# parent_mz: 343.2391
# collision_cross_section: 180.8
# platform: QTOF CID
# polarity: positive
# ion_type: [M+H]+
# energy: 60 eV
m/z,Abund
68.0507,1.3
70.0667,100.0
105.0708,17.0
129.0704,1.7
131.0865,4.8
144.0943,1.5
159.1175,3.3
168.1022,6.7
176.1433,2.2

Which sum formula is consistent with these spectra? C21H30N2O2. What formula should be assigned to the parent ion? C21H31N2O2+. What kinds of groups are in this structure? amide, benzene ring, pyrrolidine. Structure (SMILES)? N1(C(=O)C2CCCN2C(=O)CCC)CCCC1Cc1ccc(C)cc1.
